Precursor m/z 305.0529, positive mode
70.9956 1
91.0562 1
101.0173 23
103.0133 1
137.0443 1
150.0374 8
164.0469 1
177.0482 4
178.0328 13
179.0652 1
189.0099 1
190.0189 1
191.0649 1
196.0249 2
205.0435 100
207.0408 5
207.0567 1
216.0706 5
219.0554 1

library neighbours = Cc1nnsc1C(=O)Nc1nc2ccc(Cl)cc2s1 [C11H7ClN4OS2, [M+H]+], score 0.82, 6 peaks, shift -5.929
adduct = [M+H]+
candidate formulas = C13H12N4OS2 (+1.2 ppm), C12H14ClFN2O2S (+2.5 ppm), C10H13FN4O2S2 (-2.5 ppm), C12H17ClN2OS2 (-4.8 ppm); 74 CHNOPSFCl formulas within 10 ppm
formula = C13H12N4OS2
precursor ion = C13H13N4OS2+
groups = amide; benzene ring; thiazole
smiles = Cc1cc(C)c2nc(NC(=O)c3snnc3C)sc2c1
instrument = Bruker timsTOF Pro 2
collision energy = 40 eV
ccs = 170.1
